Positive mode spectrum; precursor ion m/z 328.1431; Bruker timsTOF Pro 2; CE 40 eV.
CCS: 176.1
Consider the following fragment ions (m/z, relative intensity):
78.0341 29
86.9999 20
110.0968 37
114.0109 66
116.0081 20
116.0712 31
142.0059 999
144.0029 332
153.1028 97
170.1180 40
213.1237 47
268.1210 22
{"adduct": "[M+H]+", "precursor_ion": "C15H23ClN3O3+", "fragments": "213.1237 C10H17N2O3+, 170.1180 C9H16NO2+, 153.1028 C8H13N2O+, 142.0059 C6H5ClNO+, 114.0109 C5H5ClN+", "formula": "C15H22ClN3O3", "smiles": "COC(=O)CN1CCCC(CNC(=O)c2cc(Cl)cn2C)C1", "name": "methyl 2-(3-{[(4-chloro-1-methyl-1H-pyrrol-2-yl)formamido]methyl}piperidin-1-yl)acetate"}
